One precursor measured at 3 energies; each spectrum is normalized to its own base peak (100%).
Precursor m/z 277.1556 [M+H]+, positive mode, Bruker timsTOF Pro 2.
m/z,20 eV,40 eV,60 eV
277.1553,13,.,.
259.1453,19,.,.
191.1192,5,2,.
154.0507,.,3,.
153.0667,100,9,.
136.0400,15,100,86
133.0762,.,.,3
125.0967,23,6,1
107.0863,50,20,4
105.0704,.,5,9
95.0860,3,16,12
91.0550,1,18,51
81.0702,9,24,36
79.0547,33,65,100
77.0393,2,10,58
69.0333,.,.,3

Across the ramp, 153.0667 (C7H9N2O2+) is the base peak at the low end and 79.0547 (C6H7+) at the high end.
Fragment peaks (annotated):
259.1453 C15H19N2O2+; 153.0667 C7H9N2O2+; 136.0400 C7H6NO2+; 125.0967 C8H13O+; 107.0863 C8H11+; 95.0860 C7H11+; 91.0550 C7H7+; 81.0702 C6H9+
Q: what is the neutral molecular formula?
C15H20N2O3
Q: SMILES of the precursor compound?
O=C(NC1CCOC12CCCC2)c1cc(C2CC2)on1
